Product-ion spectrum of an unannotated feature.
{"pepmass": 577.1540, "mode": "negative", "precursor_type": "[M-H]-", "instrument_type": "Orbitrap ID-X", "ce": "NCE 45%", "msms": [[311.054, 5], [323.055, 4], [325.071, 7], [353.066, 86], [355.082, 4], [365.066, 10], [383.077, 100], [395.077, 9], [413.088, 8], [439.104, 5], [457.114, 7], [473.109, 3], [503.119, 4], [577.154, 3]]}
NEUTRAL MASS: 578.1636
PRECURSOR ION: C27H29O14-
FRAGMENTS: 457.114 C23H21O10-, 439.104 C23H19O9-, 413.088 C21H17O9-, 395.077 C21H15O8-, 383.077 C20H15O8-, 365.066 C20H13O7-, 353.066 C19H13O7-, 325.071 C18H13O6-
FORMULA: C27H30O14
RDBE: 13
CLASS: Flavonoids
NP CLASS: Shikimates and Phenylpropanoids > Flavonoids
GROUPS: phenol, alcohol, benzene ring
SMILES: CC1OC(c2c(O)c(C3OC(CO)C(O)C(O)C3O)c3oc(-c4ccc(O)cc4)cc(=O)c3c2O)C(O)C(O)C1O
NAME: Isoviolanthin
